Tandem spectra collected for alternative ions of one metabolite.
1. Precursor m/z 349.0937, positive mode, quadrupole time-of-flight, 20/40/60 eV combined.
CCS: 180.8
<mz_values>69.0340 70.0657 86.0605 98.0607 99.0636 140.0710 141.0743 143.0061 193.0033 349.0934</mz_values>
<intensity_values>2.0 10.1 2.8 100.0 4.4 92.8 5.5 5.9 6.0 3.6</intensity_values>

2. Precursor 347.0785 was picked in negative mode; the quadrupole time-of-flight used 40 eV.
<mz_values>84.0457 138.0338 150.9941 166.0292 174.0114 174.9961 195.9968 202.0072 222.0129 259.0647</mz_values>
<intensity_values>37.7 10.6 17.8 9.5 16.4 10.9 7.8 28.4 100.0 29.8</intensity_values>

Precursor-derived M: 348.0864 from 349.0937 as [M+H]+; 348.0858 from 347.0785 as [M-H]-.
Formula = C15H16ClF3N2O2
Fragments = from the [M+H]+ precursor, 193.0033 C8H5ClF3+; 140.0710 C7H10NO2+; 98.0607 C5H8NO+; 70.0657 C4H8N+
Smiles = O=C(CCN1CCCC1=O)NC(c1ccc(Cl)cc1)C(F)(F)F
